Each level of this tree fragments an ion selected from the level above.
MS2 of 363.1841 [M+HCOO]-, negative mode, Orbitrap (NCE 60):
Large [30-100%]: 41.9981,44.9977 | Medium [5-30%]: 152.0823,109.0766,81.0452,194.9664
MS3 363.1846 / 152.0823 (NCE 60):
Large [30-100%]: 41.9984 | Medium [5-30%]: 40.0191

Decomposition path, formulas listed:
C18H24FN4O3-, minus C11H14FNO2 gives C7H10N3O-
- Neutral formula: C17H23FN4O
- Can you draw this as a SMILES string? CCCc1cc(C(=O)NCC(c2cccc(F)c2)N(C)C)n[nH]1
- Can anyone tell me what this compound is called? N-[2-(dimethylamino)-2-(3-fluorophenyl)ethyl]-3-propyl-1H-pyrazole-5-carboxamide
